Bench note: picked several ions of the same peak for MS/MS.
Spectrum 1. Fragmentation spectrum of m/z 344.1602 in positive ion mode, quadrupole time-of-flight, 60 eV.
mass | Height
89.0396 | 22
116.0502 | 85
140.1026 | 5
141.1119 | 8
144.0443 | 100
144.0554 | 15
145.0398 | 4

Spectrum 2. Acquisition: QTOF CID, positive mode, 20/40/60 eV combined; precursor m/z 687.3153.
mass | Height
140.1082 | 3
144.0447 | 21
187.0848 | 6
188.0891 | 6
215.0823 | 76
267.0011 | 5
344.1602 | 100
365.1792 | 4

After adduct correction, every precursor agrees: 343.1529 from 344.1602 as [M+H]+; 343.1540 from 687.3153 as [2M+H]+.
- Proposed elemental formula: C18H21N3O4
- Fragment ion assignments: from the [M+H]+ precursor, 144.0443 C9H6NO+; 116.0502 C8H6N+; 89.0396 C7H5+
- Compound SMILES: CN(CC(=O)N1CCCC(C(=O)O)C1)C(=O)c1cccc(CC#N)c1
- Assigned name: 1-(2-{1-[3-(cyanomethyl)phenyl]-N-methylformamido}acetyl)piperidine-3-carboxylic acid
